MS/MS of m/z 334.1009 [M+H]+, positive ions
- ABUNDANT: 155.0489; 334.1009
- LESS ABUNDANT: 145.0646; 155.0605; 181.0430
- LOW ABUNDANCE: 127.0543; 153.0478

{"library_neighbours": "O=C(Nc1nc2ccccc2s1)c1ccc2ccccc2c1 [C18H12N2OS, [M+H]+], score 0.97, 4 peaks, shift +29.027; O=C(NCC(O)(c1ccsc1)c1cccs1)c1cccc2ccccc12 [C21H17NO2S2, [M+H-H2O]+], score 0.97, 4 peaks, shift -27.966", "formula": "C19H15N3OS", "precursor_ion": "C19H16N3OS+", "fragments": "155.0489 C11H7O+", "smiles": "Cc1cc(C)c2sc(NC(=O)c3ccc4ccccc4c3)nc2n1", "instrument": "Orbitrap ID-X", "collision_energy": "merged NCE 20/45/60"}
